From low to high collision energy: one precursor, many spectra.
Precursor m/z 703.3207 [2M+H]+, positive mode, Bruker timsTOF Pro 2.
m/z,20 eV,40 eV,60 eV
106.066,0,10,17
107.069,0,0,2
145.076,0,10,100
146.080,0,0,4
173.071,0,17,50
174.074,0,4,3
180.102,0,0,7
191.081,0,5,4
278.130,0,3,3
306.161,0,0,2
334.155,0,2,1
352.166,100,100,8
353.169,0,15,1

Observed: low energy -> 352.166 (C20H22N3O3+) base peak; high energy -> 145.076 (C9H9N2+) base peak.
fragments: 352.166 C20H22N3O3+; 173.071 C10H9N2O+; 145.076 C9H9N2+; 106.066 C7H8N+
formula: C20H21N3O3
smiles: CC(Cc1ccc(NC(=O)Cc2nn(C)c3ccccc23)cc1)C(=O)O
